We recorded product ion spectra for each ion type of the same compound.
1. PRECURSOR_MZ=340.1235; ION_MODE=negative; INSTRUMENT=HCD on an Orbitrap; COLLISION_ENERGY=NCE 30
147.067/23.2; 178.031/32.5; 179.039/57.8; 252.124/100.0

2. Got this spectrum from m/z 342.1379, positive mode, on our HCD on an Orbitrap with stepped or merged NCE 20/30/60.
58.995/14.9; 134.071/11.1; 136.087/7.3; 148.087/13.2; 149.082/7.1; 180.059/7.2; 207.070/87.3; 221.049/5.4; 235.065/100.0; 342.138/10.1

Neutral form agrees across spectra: 341.1308 from 340.1235 as [M-H]-; 341.1306 from 342.1379 as [M+H]+.
formula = C17H19N5OS
fragments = from the [M-H]- precursor, 179.039 C7H7N4S-
smiles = Cc1ccc(NC(=O)C(C)Sc2nc3nc(C)cc(C)n3n2)cc1
name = 2-[(5,7-dimethyl[1,2,4]triazolo[1,5-a]pyrimidin-2-yl)sulfanyl]-N-(4-methylphenyl)propanamide
